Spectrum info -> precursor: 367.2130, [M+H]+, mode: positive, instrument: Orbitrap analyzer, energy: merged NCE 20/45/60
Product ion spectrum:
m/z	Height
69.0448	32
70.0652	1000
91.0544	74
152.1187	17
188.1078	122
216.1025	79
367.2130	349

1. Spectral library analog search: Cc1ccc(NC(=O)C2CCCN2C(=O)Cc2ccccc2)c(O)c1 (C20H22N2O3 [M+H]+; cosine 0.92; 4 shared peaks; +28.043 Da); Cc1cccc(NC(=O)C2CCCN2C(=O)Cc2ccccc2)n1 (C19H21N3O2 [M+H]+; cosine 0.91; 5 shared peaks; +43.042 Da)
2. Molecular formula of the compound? C21H26N4O2
3. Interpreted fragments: 216.1025 C13H14NO2+, 188.1078 C12H14NO+, 70.0652 C4H8N+
4. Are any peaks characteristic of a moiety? 91.0544 = benzyl/tropylium; 70.0652 = pyrrolinium (proline/pyrrolidine immonium)
5. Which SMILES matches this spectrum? O=C(C1CCCN1C(=O)Cc1ccccc1)N1CCC(n2ccnc2)CC1
